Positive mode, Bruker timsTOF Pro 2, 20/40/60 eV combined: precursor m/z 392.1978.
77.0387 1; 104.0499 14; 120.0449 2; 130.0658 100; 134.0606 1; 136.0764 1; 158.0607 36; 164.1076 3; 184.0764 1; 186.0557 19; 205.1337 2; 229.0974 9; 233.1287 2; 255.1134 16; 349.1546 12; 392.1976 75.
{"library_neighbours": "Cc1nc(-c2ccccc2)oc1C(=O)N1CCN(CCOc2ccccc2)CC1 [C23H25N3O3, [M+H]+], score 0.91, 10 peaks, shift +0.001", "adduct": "[M+H]+", "neutral_mass": "391.1896", "formula": "C23H25N3O3", "smiles": "CCOc1ccccc1N1CCN(C(=O)c2oc(-c3ccccc3)nc2C)CC1"}
